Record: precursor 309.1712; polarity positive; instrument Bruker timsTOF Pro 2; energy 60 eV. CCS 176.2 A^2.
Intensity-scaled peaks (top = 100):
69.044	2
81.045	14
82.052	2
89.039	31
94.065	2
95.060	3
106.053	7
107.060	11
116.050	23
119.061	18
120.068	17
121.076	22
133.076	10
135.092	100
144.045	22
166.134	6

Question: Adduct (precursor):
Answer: [M+H]+
Question: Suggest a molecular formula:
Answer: C18H20N4O
Question: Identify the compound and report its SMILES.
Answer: CN(CC1CCn2ccnc2C1)C(=O)c1cc2ccccc2[nH]1
